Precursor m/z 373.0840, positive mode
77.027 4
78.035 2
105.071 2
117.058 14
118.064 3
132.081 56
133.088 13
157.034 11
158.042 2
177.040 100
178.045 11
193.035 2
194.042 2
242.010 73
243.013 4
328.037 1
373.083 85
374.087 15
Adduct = [M+H]+
Neutral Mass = 372.0755
Formula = C16H15F3N2O3S
Precursor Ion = C16H16F3N2O3S+
Fragments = 242.010 C7H7F3NO3S+; 117.058 C8H7N+
Smiles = Cc1cccc2c1CCN2S(=O)(=O)c1ccc(OCC(F)(F)F)nc1
Instrument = Bruker timsTOF Pro 2
Collision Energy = stepped 20/40/60 eV
Ccs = 180.4
